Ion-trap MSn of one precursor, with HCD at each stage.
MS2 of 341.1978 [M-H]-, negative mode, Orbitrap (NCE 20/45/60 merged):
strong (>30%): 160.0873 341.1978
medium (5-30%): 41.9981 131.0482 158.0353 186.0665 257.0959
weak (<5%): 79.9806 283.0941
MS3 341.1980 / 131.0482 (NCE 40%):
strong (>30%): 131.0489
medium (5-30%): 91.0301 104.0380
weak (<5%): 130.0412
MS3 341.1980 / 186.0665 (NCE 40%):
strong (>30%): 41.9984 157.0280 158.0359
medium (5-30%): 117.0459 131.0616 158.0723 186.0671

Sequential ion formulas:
C19H25N4O2-, minus C12H20NO2 gives C7H5N3-
C19H25N4O2-, minus C9H17NO gives C10H8N3O-
1. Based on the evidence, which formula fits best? C19H26N4O2
2. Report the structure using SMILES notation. CCn1ncc2ccc(NC(=O)N3CCCC3C3CCOCC3)cc21
